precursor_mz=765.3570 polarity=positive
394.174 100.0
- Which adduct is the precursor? [2M+Na]+
- Suggest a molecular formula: C20H25N3O4
- Peak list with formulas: 394.174 C20H25N3NaO4+
- Instrument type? Bruker timsTOF Pro 2
- Which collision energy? 20/40/60 eV combined
- Collision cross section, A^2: 257.9
